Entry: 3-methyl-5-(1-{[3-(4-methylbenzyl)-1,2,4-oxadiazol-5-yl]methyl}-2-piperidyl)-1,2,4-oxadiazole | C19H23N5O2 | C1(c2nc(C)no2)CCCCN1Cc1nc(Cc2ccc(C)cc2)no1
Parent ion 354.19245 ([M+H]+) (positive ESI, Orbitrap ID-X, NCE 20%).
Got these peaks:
#m/z	intensidad	asignación
180.11322	100.0	C9H14N3O+
270.16028	46.7	C16H20N3O+
96.08070	15.0	C6H10N+
105.06988	9.4	C8H9+
